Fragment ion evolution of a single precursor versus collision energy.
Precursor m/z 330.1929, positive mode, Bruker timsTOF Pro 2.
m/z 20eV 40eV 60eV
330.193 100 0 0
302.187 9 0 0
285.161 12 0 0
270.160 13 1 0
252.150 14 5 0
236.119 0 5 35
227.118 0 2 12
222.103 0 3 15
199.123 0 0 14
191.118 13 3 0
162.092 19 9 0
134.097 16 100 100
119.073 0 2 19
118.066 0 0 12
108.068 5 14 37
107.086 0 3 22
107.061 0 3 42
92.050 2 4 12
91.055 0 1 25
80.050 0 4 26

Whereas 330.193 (C17H24N5O2+) is the most intense fragment under gentle conditions, 134.097 (C9H12N+) prevails under harsh ones.
Q: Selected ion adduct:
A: [M+H]+
Q: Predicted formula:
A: C17H23N5O2
Q: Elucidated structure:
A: COC1CN(C(=O)c2ccc(C(C)(C)C)cn2)CC1c1c[nH]nn1
